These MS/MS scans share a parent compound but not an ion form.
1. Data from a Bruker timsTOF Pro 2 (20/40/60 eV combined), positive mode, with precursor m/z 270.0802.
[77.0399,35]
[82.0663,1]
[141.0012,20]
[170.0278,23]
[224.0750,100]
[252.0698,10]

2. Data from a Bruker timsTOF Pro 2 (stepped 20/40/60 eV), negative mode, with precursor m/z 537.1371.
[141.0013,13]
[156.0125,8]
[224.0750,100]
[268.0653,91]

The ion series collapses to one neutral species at 269.0729 from 270.0802 as [M+H]+; 269.0722 from 537.1371 as [2M-H]-.
- Formula: C12H15NO4S
- Determine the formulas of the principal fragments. from the [2M-H]- precursor, 268.0653 C12H14NO4S-; 224.0750 C11H14NO2S-; 156.0125 C6H6NO2S-; 141.0013 C6H5O2S-
- Structural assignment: O=C(O)C1CCCN(S(=O)(=O)c2ccccc2)C1
